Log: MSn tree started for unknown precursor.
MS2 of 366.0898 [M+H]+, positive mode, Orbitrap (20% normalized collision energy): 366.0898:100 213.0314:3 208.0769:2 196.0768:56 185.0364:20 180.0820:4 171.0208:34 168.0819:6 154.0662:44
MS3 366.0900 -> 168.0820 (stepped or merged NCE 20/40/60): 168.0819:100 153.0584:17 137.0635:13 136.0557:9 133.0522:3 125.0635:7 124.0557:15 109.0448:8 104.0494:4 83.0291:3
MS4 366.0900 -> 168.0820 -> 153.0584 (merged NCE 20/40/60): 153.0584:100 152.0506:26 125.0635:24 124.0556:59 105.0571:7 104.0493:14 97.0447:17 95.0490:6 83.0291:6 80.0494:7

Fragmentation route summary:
C18H18ClFNO4+ -(C9H7ClO3)-> C9H11FNO+ -(CH3)-> C8H8FNO+
{"formula": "C18H17ClFNO4", "smiles": "COc1ccc(N2Cc3cc(Cl)cc(OC)c3OC(C)C2=O)cc1F"}
